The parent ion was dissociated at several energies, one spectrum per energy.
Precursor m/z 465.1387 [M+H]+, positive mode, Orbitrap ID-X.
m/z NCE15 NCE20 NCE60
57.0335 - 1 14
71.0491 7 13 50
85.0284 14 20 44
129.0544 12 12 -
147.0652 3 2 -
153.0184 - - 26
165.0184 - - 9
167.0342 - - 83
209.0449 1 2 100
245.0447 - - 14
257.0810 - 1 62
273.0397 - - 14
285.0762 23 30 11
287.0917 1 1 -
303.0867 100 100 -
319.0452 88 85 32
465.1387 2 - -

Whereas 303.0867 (C16H15O6+) is the most intense fragment under gentle conditions, 209.0449 (C10H9O5+) prevails under harsh ones.
formula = C22H24O11
class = Organic oxygen compounds > Organooxygen compounds > Carbohydrates and carbohydrate conjugates
smiles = COc1cc(O)c2c(=O)cc(C3(O)C=CC(OC4OC(CO)C(O)C(O)C4O)C=C3)oc2c1
